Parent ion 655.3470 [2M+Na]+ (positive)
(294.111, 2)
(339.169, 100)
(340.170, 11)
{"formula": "C18H24N2O3", "smiles": "c1c(C)cc(C)cc1OCC(=O)NCC(c1ccco1)N(C)C", "instrument": "Bruker timsTOF Pro 2", "collision_energy": "stepped 20/40/60 eV", "ccs": "266.4"}
